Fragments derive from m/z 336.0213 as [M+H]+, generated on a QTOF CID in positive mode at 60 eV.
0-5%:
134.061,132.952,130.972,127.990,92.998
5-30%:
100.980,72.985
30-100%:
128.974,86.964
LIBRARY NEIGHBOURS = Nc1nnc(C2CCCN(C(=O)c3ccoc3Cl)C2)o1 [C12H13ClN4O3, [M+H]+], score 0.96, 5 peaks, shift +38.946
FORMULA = C14H10ClN3O3S
PRECURSOR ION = C14H11ClN3O3S+
FRAGMENTS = 128.974 C5H2ClO2+
SMILES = O(C)c1cccc(-c2nsc(NC(=O)c3ccoc3Cl)n2)c1
